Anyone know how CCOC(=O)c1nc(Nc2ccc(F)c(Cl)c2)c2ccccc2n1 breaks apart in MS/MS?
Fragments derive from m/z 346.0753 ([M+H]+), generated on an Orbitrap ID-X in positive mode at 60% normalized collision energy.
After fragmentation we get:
> 30 %: 237.0694, 272.0384 [C14H8ClFN3+]
5–30 %: 129.0443 [C8H5N2+], 156.9959, 238.0772 [C14H9FN3+], 274.0543 [C14H10ClFN3+]
≤ 5 %: 90.0334 [C6H4N+], 144.0006 [C6H4ClFN+], 239.0852
